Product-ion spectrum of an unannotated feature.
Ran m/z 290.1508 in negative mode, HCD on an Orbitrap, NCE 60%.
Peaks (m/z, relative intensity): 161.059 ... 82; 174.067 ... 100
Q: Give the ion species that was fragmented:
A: [M-H]-
Q: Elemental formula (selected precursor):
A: C15H20N3O3-
Q: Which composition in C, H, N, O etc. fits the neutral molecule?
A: C15H21N3O3
Q: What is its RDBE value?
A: 7
Q: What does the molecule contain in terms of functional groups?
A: methoxy, pyridine
Q: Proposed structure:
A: COC1(CNc2cc(C)nc3onc(C)c23)CCOCC1
